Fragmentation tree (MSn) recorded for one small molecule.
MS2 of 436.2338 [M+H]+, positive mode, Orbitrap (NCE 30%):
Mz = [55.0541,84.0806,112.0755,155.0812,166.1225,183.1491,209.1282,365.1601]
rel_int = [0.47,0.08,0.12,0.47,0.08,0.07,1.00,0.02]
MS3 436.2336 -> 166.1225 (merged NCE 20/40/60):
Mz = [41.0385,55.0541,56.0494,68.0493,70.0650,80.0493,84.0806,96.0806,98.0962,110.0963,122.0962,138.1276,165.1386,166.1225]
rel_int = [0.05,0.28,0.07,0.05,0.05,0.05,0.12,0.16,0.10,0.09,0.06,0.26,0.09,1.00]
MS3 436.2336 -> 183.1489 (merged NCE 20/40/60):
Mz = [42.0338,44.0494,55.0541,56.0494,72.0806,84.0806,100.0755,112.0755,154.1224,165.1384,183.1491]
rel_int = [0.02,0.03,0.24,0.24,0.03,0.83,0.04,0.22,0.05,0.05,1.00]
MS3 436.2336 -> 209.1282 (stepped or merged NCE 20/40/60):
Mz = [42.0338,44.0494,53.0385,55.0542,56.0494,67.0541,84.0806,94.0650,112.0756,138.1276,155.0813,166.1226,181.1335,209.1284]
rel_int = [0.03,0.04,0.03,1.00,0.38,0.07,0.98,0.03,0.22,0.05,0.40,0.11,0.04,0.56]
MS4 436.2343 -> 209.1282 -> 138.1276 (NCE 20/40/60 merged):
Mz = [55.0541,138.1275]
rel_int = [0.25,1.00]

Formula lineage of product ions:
C24H30N5O3+ -(C14H14N4O2)-> C10H16NO+
C24H30N5O3+ -(C14H11N3O2)-> C10H19N2O+
C24H30N5O3+ -(C13H13N3O)-> C11H17N2O2+ -(C2HNO2)-> C9H16N+
Formula	C24H29N5O3
Name	N3-(CYCLOPROPYLMETHYL)-N1-{4-[(PHENYLCARBAMOYL)AMINO]PHENYL}PIPERIDINE-1,3-DICARBOXAMIDE
Smiles	O=C(Nc1ccccc1)Nc1ccc(NC(=O)N2CCCC(C(=O)NCC3CC3)C2)cc1
